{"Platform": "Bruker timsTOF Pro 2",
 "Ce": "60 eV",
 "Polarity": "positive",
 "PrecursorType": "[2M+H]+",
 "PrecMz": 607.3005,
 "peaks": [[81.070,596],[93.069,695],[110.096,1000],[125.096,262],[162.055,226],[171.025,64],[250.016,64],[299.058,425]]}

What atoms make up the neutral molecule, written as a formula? C17H21NO4
Key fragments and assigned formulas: 162.055 C9H8NO2+; 125.096 C8H13O+; 110.096 C7H12N+; 93.069 C7H9+; 81.070 C6H9+
Structural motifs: carboxylic acid; amide; methoxy; benzene ring
What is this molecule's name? 3-[({3-methoxyspiro[3.3]heptan-1-yl}carbamoyl)methyl]benzoic acid
Annotation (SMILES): COC1CC(NC(=O)Cc2cccc(C(=O)O)c2)C12CCC2
